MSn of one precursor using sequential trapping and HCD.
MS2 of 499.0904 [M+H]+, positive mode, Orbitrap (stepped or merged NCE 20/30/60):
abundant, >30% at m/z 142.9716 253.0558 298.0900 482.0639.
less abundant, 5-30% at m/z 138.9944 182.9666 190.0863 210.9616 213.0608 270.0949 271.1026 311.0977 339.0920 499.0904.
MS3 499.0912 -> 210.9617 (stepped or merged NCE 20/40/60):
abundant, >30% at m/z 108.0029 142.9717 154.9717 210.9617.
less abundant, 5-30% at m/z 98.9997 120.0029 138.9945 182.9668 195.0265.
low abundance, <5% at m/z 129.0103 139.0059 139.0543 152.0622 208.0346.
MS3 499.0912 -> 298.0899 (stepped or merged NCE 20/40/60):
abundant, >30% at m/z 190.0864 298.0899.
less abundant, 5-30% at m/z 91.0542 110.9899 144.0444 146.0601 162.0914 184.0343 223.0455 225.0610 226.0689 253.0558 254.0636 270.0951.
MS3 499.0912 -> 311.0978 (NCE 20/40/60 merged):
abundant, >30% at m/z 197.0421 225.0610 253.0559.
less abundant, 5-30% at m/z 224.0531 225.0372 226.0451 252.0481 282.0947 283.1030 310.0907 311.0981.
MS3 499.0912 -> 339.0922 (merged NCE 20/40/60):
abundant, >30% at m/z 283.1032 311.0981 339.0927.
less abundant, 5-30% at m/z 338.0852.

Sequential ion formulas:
C25H24ClN2O3S2+ -(C16H20N2OS)-> C9H4ClO2S+
C25H24ClN2O3S2+ -(C8H8ClNOS)-> C17H16NO2S+
FORMULA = C25H23ClN2O3S2
CLASS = Morpholines
SMILES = O=C1NC(c2ccc(N3CCOCC3)cc2)(c2ccsc2)CC(O)=C1Sc1ccccc1Cl
NAME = GNE-140
